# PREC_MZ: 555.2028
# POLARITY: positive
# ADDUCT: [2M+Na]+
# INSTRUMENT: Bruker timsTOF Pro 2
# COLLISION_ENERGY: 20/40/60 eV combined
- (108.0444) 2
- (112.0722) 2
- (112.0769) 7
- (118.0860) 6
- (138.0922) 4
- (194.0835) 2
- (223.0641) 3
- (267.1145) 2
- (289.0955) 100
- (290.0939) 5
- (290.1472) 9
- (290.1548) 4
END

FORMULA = C13H15FN2O3
GROUPS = amide, lactam, phenol, benzene ring, aryl fluoride
SMILES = CC1CC(=O)NC(C(=O)Nc2cccc(F)c2O)C1
